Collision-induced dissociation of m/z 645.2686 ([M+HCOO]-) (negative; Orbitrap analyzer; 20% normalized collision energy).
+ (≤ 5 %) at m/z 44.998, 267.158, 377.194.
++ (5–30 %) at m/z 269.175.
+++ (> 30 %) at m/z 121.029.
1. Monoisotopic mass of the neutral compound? 600.2723
2. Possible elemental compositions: C23H44ClF2N8O2PS (+0.3 ppm), C28H32F4N10O (+1.2 ppm), C36H40O8 (-3.2 ppm), C26H45N6O4PS2 (+3.8 ppm), C32H39ClF2N4O3 (+4.2 ppm); 283 CHNOPSFCl formulas within 5 ppm
3. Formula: C36H40O8
4. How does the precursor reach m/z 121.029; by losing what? C30H36O8
5. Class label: Prenol lipids / Diterpenoids
6. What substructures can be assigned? ester, ketone, benzene ring
7. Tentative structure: CC(=O)OC12CC(C)C(OC(=O)c3ccccc3)C1C=C(C)C(OC(=O)c1ccccc1)CC(=O)C(C)(C)C=CC(C)C2=O
